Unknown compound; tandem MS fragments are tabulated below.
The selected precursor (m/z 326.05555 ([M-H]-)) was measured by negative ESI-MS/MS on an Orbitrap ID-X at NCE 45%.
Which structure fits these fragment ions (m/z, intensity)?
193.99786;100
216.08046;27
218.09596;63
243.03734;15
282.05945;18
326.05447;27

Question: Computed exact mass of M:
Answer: 327.0638
Question: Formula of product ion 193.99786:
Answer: C7H4ClF3N-
Question: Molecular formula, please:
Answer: C16H13ClF3NO
Question: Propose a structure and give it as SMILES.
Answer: O=C(CCc1ccccc1)Nc1cc(C(F)(F)F)ccc1Cl
